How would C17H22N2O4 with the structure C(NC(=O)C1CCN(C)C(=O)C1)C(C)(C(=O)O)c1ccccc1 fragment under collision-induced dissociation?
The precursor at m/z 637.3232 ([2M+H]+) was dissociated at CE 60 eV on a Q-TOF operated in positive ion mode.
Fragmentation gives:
{"peaks": [[107.0494, 3], [112.0765, 5], [134.0967, 20], [139.0869, 20], [140.0716, 100], [242.1190, 5], [273.1600, 54], [301.1557, 4], [319.1644, 3]]}
Collision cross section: 243.3
